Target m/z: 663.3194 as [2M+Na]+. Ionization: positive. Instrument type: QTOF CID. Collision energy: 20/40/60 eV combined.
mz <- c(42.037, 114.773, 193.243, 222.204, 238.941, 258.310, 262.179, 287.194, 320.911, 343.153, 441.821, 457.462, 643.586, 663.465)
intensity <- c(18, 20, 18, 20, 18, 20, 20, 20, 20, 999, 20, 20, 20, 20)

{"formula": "C19H20N4O", "fragments": "343.153 C19H20N4NaO+"}
